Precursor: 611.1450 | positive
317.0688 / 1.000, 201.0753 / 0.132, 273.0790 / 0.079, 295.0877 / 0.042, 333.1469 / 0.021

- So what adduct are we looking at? [2M+Na]+
- what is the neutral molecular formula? C12H14N4O3S
- MS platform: Bruker timsTOF Pro 2
- Which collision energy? 40 eV
- CCS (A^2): 233.9
